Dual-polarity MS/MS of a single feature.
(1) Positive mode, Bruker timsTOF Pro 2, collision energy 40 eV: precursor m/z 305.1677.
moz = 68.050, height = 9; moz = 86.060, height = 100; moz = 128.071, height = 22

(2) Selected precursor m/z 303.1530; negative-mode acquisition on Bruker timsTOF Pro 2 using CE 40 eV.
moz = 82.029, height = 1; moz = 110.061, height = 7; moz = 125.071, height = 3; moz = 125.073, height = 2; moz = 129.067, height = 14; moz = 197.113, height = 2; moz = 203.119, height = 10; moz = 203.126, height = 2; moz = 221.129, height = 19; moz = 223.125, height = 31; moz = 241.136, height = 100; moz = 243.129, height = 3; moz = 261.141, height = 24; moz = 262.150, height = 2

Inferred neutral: 304.1604 from 305.1677 as [M+H]+; 304.1603 from 303.1530 as [M-H]-
Question: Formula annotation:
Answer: C14H22F2N2O3
Question: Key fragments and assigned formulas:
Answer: from the [M-H]- precursor, 261.141 C12H19F2N2O2-; 241.136 C12H18FN2O2-; 223.125 C12H16FN2O-; 221.129 C12H17N2O2-; 129.067 C5H9N2O2-
Question: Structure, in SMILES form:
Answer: FC1(F)CCC(CNC(=O)C2CC(O)CN2C(C)=O)CC1
Question: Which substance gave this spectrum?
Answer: (2R,4R)-1-acetyl-N-[(4,4-difluorocyclohexyl)methyl]-4-hydroxypyrrolidine-2-carboxamide
